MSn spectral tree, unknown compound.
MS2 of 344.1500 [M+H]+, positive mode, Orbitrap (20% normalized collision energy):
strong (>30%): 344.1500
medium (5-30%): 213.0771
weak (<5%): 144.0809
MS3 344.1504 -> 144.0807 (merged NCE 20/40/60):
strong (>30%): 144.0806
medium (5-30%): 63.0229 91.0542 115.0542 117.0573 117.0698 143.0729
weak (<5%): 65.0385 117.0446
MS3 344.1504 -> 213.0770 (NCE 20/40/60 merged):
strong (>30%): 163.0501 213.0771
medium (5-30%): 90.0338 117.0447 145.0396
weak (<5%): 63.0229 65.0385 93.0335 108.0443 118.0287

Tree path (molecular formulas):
C20H18N5O+ -(C10H8N4O)-> C10H10N+
C20H18N5O+ -(C9H9N)-> C11H9N4O+
Which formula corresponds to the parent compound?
C20H17N5O
What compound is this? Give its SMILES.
c1coc(-c2ccnc3nc(CCCc4c[nH]c5ccccc45)nn23)c1
What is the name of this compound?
7-(2-furyl)-2-[3-(1H-indol-3-yl)propyl][1,2,4]triazolo[1,5-a]pyrimidine
